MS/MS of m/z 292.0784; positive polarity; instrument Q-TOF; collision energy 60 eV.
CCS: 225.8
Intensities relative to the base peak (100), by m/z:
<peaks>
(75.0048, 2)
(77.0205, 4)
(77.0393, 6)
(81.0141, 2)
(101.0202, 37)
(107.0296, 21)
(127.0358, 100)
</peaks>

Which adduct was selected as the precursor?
[M+H]+
What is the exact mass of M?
291.0707
State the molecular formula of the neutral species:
C15H11F2NO3
What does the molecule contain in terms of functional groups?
lactam, benzene ring, aryl fluoride
SMILES:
O=C1COc2cccc(OCc3ccc(F)c(F)c3)c2N1
